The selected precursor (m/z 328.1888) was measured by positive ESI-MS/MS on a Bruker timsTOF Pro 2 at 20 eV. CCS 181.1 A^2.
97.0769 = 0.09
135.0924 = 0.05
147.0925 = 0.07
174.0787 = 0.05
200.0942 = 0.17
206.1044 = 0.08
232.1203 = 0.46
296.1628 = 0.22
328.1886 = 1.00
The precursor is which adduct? [M+H]+. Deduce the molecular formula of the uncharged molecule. C16H21N7O. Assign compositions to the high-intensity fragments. 296.1628 C15H18N7+, 232.1203 C11H14N5O+, 200.0942 C10H10N5+. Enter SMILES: COC1CC(c2nc(C)c(C)[nH]2)N(c2cc3nncn3c(C)n2)C1.
